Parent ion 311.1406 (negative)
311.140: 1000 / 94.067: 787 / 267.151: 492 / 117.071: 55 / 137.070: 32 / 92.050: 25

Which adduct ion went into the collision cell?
[M-H]-
Which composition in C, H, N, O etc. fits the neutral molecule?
C18H20N2O3
Q: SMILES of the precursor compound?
N#CC1(C(=O)N2CC(C(=O)O)C(c3ccccc3)C2)CCCC1
Which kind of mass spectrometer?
Bruker timsTOF Pro 2
CE:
20 eV
CCS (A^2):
177.9
